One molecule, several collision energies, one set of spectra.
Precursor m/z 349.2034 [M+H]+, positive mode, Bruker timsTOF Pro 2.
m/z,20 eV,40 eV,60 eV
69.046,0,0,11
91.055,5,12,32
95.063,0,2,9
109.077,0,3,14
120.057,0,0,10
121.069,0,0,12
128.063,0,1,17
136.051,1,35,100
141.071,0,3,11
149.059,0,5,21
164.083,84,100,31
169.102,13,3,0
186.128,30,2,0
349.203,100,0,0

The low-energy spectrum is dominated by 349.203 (C21H25N4O+), the high-energy spectrum by 136.051 (C6H6N3O+).
Major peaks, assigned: 186.128 C13H16N+, 169.102 C13H13+, 164.083 C8H10N3O+, 149.059 C7H7N3O+, 141.071 C11H9+, 136.051 C6H6N3O+, 128.063 C10H8+, 120.057 C6H6N3+. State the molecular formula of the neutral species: C21H24N4O. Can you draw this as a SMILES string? Cn1cc(NC(=O)N2C3C=C(c4ccccc4)CC2CC3)c(C2CC2)n1.
